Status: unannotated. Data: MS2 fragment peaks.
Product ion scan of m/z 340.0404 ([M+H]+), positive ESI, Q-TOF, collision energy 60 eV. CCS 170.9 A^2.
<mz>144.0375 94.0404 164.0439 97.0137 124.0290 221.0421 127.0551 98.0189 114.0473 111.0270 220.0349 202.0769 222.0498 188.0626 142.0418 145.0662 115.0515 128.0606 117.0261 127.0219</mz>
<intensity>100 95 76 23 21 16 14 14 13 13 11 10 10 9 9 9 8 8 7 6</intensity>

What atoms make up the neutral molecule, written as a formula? C11H12F3N3O2S2. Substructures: aniline nitrogen, sulfonamide, thiophene, pyrazole, trifluoromethyl. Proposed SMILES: Cc1cc(S(=O)(=O)Nc2cn(C)nc2C(F)(F)F)c(C)s1.
